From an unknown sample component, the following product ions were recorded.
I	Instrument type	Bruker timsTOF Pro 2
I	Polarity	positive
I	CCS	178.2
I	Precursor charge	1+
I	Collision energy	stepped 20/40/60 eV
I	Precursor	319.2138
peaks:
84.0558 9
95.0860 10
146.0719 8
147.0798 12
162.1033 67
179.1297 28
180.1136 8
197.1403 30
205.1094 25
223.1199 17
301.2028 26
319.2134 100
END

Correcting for [M+H]+, the parent compound comes out at 319.2138 - 1.0073 = 318.2065 Da.
10 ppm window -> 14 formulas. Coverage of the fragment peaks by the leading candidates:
C17H26N4O2 +3.0 ppm, 100%
C17H34OS2 +4.4 ppm, 32%
C10H23FN10O +7.8 ppm, 51%
Record: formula C17H26N4O2; mass accuracy +3.0 ppm; RDBE 7; chosen by fragment support.
Diagnostic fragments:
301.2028 C17H25N4O+, loss of water (H2O)
205.1094 C10H13N4O+, loss of C7H14O
197.1403 C9H17N4O+, loss of C8H10O
179.1297 C9H15N4+, loss of C8H12O2
162.1033 C9H12N3+, loss of C8H15NO2
Which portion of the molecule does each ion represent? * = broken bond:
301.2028 *C1CC(c2nncn2C)CC1CNC(=O)C(C1CC1)C1CC1
205.1094 *C(=O)NCC1CC(c2nncn2C)CC1*
197.1403 *NCC1CC(c2nncn2C)CC1O
179.1297 *NCC1CC(c2nncn2C)CC1*
Pretty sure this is Cn1cnnc1C1CC(O)C(CNC(=O)C(C2CC2)C2CC2)C1 - formula checks out as C17H26N4O2.
